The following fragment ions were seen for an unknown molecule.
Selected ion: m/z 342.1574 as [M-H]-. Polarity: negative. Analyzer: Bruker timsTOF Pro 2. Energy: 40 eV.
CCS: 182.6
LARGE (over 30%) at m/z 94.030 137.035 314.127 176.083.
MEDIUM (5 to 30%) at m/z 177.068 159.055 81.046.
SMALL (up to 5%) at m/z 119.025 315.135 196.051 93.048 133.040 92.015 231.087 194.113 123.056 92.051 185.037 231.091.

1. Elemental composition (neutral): C17H21N5O3
2. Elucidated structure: CCOc1ncccc1C(=O)NC1CCC(=O)NC1c1ccnn1C
